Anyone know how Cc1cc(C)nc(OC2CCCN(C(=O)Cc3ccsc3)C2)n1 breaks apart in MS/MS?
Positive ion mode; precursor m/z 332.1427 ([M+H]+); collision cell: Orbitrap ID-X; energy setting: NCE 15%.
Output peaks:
# > 30 %
208.0789 [C11H14NOS+]
# 5–30 %
332.1424 [C17H22N3O2S+],84.0805 [C5H10N+],125.0707 [C6H9N2O+]
